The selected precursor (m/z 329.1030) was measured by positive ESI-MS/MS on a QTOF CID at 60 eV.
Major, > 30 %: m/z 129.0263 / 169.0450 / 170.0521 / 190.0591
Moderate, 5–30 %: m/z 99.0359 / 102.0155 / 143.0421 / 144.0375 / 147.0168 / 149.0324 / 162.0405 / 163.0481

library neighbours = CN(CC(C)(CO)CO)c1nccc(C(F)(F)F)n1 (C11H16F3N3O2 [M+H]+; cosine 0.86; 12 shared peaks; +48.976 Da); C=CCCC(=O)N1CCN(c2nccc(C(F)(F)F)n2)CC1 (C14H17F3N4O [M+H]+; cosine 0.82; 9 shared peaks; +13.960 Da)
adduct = [M+H]+
neutral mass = 328.0947
candidate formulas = C11H22ClFN4S2 (-0.4 ppm), C12H12N10S (-3.0 ppm), C14H12F4N4O (+3.0 ppm), C13H14F2N4O4 (-7.9 ppm); 72 CHNOPSFCl formulas within 10 ppm
formula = C14H12F4N4O
fragments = 190.0591 C7H7F3N3+; 149.0324 C5H4F3N2+; 147.0168 C5H2F3N2+; 129.0263 C5H3F2N2+
smiles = CN(CC(=O)Nc1cccc(F)c1)c1nccc(C(F)(F)F)n1
